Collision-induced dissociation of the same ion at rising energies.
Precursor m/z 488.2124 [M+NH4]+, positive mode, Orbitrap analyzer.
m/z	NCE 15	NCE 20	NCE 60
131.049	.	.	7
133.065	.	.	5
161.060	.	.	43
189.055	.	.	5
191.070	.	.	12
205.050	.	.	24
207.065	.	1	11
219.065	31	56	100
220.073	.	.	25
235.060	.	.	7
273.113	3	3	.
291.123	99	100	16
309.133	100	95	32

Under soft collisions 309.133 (C16H21O6+) leads; under hard collisions 219.065 (C12H11O4+) leads.
{"formula": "C22H30O11", "smiles": "COc1cc2oc(=O)ccc2c(OC)c1CC(O)C(C)(C)OC1OC(CO)C(O)C(O)C1O"}
